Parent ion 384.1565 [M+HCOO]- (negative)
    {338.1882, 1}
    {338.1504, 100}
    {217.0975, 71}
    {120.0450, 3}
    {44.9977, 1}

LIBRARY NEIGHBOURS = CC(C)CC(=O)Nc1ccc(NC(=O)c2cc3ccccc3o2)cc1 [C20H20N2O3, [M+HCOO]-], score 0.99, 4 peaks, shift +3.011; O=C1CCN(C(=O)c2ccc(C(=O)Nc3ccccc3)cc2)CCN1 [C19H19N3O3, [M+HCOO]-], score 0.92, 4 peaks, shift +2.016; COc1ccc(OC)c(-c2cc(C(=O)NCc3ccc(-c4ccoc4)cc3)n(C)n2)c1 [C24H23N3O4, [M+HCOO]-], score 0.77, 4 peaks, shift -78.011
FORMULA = C19H21N3O3
PRECURSOR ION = C20H22N3O5-
FRAGMENTS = 338.1504 C19H20N3O3-, 217.0975 C12H13N2O2-
SMILES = O=C(NC(Cc1cccnc1)C(=O)NC1CCOC1)c1ccccc1
INSTRUMENT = Orbitrap ID-X
COLLISION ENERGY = 20% (normalized)
